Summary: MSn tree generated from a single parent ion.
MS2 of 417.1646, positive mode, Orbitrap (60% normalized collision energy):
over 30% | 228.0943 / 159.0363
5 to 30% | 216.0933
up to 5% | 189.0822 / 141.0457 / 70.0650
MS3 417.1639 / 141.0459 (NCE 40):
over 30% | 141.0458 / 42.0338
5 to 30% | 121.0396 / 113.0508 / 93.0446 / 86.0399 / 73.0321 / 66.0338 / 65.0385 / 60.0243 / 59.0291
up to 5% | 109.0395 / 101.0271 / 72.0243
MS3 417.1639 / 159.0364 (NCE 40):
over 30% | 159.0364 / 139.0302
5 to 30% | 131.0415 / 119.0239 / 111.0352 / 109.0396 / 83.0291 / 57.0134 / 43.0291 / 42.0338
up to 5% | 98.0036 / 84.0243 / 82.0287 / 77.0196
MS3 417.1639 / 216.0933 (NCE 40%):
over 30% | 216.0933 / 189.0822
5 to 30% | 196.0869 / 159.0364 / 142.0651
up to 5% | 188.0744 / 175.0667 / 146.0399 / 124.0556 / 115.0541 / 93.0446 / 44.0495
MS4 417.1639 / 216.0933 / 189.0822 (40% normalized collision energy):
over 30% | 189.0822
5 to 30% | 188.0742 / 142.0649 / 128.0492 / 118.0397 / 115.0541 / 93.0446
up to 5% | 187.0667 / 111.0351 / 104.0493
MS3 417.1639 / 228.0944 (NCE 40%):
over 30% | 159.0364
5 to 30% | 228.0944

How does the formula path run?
C20H20F3N6O+, minus C14H14F2N4 gives C6H6FN2O+
C20H20F3N6O+, minus C14H15FN4 gives C6H5F2N2O+
C20H20F3N6O+, minus C8H9F2N3O gives C12H11FN3+, minus CHN gives C11H10FN2+
C20H20F3N6O+, minus C10H8FN3 gives C10H12F2N3O+
Give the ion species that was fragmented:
[M+H]+
Based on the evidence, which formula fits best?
C20H19F3N6O
Assigned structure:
Cn1cc(C(=O)N2CCN(c3ncnc(-c4ccccc4)c3F)CC2)c(C(F)F)n1
